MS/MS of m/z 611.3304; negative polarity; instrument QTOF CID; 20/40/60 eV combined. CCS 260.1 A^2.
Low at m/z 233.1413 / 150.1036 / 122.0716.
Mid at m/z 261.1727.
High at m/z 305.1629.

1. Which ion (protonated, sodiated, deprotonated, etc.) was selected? [2M-H]-
2. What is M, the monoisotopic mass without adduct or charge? 306.1692
3. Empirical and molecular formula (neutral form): C15H22N4O3
4. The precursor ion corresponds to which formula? C30H43N8O6-
5. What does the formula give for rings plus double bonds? 7
6. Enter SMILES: CCn1nc(NC(=O)C2CCC(C(=O)O)NC2)cc1C1CC1
7. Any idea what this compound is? 5-[(5-cyclopropyl-1-ethyl-1H-pyrazol-3-yl)carbamoyl]piperidine-2-carboxylic acid
